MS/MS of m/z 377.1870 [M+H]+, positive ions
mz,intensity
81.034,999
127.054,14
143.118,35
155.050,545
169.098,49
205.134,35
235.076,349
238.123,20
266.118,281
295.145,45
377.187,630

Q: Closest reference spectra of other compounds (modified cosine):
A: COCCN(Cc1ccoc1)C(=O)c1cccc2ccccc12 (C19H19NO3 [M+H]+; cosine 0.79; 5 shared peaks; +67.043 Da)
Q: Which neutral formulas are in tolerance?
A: C23H24N2O3 (+2.7 ppm), C23H24F4 (-4.5 ppm), C13H30FN2O7P (+6.0 ppm), C16H21FN8O2 (+6.8 ppm), C15H31F2O6P (-7.7 ppm); 77 CHNOPSFCl formulas within 10 ppm
Q: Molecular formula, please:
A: C23H24N2O3
Q: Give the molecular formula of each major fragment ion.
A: 266.118 C17H16NO2+; 235.076 C16H11O2+; 169.098 C8H13N2O2+; 155.050 C11H7O+; 81.034 C5H5O+
Q: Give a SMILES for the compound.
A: CN(Cc1ccco1)C(=O)C1CCN(C(=O)c2cccc3ccccc23)CC1
Q: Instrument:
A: Bruker timsTOF Pro 2
Q: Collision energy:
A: 20 eV
Q: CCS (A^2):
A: 190.9
